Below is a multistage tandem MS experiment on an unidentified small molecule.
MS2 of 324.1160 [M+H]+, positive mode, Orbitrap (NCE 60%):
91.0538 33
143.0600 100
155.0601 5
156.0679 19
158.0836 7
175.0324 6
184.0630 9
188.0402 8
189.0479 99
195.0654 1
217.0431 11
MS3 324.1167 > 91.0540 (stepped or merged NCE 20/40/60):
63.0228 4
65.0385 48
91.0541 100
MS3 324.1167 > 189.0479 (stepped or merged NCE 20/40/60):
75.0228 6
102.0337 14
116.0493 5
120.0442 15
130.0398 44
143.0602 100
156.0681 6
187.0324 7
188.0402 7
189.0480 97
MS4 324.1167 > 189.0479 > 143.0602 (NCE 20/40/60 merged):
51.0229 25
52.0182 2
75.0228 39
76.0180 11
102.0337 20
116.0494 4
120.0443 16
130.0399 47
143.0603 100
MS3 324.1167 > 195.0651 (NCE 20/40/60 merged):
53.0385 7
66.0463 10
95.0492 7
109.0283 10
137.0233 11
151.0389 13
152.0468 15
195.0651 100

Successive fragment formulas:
C18H18N3OS+ -(C11H11N3OS)-> C7H7+
C18H18N3OS+ -(C8H9NO)-> C10H9N2S+ -(CH2S)-> C9H7N2+
Top-ranked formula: C18H17N3OS. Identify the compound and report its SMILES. Cc1nc2ccccc2nc1SCC(=O)NCc1ccccc1.
